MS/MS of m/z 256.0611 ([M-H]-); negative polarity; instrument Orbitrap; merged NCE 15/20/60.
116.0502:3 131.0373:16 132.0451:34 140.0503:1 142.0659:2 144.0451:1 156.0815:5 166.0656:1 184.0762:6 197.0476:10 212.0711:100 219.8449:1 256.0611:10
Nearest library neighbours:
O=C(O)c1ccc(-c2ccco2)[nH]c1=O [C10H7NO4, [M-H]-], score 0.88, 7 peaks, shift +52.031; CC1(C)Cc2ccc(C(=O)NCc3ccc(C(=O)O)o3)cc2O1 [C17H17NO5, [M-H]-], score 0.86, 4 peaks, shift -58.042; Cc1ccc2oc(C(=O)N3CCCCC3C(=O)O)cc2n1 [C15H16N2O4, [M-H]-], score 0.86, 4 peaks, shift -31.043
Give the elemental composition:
C14H11NO4
Can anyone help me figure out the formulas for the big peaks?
212.0711 C13H10NO2-, 197.0476 C12H7NO2-, 184.0762 C12H10NO-, 156.0815 C11H10N-, 132.0451 C8H6NO-, 131.0373 C8H5NO-
RDB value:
10
Please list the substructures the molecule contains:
carboxylic acid, lactam, benzene ring, furan
Assigned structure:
O=C(O)c1occc1CN1C(=O)Cc2ccccc21
Name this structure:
3-[(2-oxo-2,3-dihydro-1H-indol-1-yl)methyl]furan-2-carboxylic acid
